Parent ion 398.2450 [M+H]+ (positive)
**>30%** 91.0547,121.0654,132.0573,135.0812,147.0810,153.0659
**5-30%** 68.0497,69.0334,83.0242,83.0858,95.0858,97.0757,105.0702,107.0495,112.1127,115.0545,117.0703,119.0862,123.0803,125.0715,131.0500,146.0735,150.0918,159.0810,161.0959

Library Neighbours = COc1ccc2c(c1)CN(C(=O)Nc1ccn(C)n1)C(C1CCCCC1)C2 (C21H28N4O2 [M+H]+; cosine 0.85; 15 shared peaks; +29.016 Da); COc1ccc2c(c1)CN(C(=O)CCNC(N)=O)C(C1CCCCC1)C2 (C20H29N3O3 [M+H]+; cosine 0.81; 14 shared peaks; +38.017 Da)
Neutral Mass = 397.2365
Formula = C23H31N3O3
Groups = amide; methoxy; benzene ring
Smiles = COc1ccc2c(c1)CN(C(=O)CCCc1nc(C)no1)C(C1CCCCC1)C2
Instrument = Bruker timsTOF Pro 2
Collision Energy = 60 eV
Ccs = 203.2
